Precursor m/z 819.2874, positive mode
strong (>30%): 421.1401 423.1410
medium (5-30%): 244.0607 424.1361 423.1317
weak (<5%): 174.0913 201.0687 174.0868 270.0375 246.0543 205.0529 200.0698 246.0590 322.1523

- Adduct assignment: [2M+Na]+
- What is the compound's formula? C21H23ClN4O2
- For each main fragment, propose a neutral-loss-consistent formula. 421.1401 C21H23ClN4NaO2+
- Candidate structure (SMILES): c1cnc(C(NC(=O)NCc2ccccc2COC)c2ccc(Cl)cc2)n1C
- Which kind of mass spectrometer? Bruker timsTOF Pro 2
- Energy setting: stepped 20/40/60 eV
- Collision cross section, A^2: 274.9
